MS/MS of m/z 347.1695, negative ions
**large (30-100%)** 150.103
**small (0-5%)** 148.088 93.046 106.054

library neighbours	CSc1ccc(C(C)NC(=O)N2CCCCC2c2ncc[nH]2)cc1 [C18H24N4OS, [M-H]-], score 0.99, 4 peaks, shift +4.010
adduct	[M-H]-
formula	C18H22F2N4O
groups	urea; benzene ring; piperidine; imidazole; aryl fluoride
smiles	CC(CNC(=O)N1CCC(c2c[nH]cn2)CC1)c1ccc(F)cc1F
instrument	Bruker timsTOF Pro 2
collision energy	40 eV
ccs	180.2
